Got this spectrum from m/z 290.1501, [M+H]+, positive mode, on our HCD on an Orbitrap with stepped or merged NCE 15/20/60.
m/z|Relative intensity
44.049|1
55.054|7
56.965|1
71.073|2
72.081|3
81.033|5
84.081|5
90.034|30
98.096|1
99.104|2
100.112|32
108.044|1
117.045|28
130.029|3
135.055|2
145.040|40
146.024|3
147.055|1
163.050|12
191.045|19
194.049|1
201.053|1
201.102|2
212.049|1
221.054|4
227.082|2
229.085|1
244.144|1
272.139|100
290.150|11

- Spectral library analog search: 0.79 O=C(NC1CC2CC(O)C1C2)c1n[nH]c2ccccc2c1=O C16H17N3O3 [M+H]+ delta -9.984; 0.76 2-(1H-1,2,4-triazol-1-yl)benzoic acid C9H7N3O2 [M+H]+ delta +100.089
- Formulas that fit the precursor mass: C7H21ClFN7O2 (-0.4 ppm), C15H19N3O3 (+0.6 ppm), C12H23ClF3NO (+2.8 ppm), C11H23F3NO2P (+3.4 ppm); 10 CHNOPSFCl formulas within 5 ppm
- Elemental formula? C15H19N3O3
- Assign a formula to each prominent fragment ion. 272.139 C15H18N3O2+; 145.040 C8H5N2O+; 130.029 C8H4NO+; 117.045 C7H5N2+; 100.112 C6H14N+; 84.081 C5H10N+; 81.033 C5H5O+; 55.054 C4H7+
- Sum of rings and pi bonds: 8
- Suggested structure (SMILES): CCN(CC(C)(C)O)C(=O)c1n[nH]c(=O)c2ccccc12
